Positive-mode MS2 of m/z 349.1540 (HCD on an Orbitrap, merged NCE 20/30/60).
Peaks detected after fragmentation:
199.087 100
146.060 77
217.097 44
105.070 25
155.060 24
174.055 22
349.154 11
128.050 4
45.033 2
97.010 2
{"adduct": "[M+H]+", "formula": "C21H20N2O3", "smiles": "O=C(Cc1ccc(C)cc1)OCCNC(=O)c1ccc2ccccc2n1", "name": "2-[(2-quinolinylcarbonyl)amino]ethyl (4-methylphenyl)acetate"}
